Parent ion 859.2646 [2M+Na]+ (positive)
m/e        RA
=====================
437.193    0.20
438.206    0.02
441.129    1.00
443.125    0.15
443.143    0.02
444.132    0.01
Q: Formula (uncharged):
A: C21H26N2O3S2
Q: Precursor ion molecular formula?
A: C42H52N4NaO6S4+
Q: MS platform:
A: Bruker timsTOF Pro 2
Q: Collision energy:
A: stepped 20/40/60 eV
Q: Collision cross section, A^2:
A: 275.5
